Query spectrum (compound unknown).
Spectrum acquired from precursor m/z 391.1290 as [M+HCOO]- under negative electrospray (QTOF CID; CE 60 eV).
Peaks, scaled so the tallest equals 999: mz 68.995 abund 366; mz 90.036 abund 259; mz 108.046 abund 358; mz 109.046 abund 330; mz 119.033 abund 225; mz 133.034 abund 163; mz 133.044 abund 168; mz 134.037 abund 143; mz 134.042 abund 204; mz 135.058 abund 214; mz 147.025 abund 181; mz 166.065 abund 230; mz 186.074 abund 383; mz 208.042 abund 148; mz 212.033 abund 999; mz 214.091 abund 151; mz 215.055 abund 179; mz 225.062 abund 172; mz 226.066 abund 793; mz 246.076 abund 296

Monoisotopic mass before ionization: 346.1304
Give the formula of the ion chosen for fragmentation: C17H19F4N2O4-
Peak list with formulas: 212.033 C10H5F3NO-; 134.042 C5H6F2NO-; 109.046 C7H6F-; 108.046 C6H6NO-; 68.995 CF3-
Which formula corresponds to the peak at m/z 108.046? C6H6NO-
Which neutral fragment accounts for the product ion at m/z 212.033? C7H14FNO3
Q: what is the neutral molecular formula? C16H18F4N2O2
From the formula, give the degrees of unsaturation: 7
Q: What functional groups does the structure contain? amide; benzene ring; piperidine; trifluoromethyl; aryl fluoride
Which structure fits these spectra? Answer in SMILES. CC(=O)NC1CCC(C(F)(F)F)N(C(=O)c2cc(C)cc(F)c2)C1
